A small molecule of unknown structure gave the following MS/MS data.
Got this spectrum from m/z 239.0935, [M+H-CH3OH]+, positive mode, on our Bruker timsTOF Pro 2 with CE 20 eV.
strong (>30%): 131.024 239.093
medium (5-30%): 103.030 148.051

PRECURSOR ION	C13H11N4O+
FORMULA	C14H14N4O2
RDBE	10
SMILES	COC1(c2noc(-c3ccc(C#N)nc3)n2)CCCC1
